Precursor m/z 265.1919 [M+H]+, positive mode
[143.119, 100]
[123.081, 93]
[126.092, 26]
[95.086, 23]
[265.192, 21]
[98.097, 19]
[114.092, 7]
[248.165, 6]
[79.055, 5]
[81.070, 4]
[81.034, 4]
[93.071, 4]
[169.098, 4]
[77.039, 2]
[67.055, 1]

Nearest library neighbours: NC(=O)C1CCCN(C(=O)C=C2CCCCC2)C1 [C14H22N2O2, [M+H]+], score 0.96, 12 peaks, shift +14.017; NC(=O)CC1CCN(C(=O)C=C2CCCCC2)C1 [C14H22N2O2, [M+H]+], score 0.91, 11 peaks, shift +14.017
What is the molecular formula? C15H24N2O2
Determine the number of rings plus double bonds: 5
Structure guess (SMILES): CC1CCC(C(N)=O)CN1C(=O)C=C1CCCCC1
So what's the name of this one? 1-(2-cyclohexylideneacetyl)-6-methylpiperidine-3-carboxamide
Instrument: Bruker timsTOF Pro 2
Collision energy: 20/40/60 eV combined
Collision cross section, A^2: 164.2
